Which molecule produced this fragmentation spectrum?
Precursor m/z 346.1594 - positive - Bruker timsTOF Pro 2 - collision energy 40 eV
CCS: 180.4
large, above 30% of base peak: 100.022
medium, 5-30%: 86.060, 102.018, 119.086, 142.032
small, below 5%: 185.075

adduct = [M+H]+
formula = C18H23N3O2S
groups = urea, benzene ring, morpholine, thiazole
smiles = CCc1ccccc1CNC(=O)N1CCOCC1c1nc(C)cs1
